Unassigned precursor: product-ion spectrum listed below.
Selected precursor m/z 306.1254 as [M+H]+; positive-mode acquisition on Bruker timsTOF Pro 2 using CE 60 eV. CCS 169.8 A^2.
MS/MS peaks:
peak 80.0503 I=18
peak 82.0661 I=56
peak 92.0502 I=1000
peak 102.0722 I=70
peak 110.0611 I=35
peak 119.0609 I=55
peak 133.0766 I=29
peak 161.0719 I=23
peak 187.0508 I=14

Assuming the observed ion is [M+H]+, M is 306.1254 - 1.0073 = 305.1181 Da.
Within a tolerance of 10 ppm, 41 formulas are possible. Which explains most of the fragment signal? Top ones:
C8H16FN9OS -0.4 ppm, 100%
C15H16FN3O3 +1.8 ppm, 100%
C13H21FNO4P -3.6 ppm, 100%
C8H13F2N9O2 +6.9 ppm, 100%
Product-ion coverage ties C15H16FN3O3 with C8H13F2N9O2; formula assigned as C15H16FN3O3 (+1.8 ppm, RDBE 9).
Peak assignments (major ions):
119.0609 C7H7N2+, loss of C8H10FNO3
102.0722 C5H9FN+, loss of C10H8N2O3
82.0661 C5H8N+, loss of C10H9FN2O3
Pretty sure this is c1(=O)c(C(=O)N2CC(F)CC2CO)cnc2cc(C)ccn12 - formula checks out as C15H16FN3O3.
